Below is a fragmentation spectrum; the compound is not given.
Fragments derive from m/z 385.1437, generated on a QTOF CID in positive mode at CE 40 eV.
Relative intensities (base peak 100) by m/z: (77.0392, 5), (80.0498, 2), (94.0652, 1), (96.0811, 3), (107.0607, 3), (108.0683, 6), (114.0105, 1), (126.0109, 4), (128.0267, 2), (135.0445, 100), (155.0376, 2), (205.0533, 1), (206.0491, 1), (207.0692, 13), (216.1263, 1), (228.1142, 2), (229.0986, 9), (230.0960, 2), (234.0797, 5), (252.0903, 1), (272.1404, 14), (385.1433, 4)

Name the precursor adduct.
[M+H]+
What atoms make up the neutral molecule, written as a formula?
C20H21ClN4O2
Tentative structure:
COc1ccccc1-c1nc(C2CCN(Cc3ncccc3Cl)CC2)no1
Compound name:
3-chloro-2-({4-[5-(2-methoxyphenyl)-1,2,4-oxadiazol-3-yl]piperidin-1-yl}methyl)pyridine
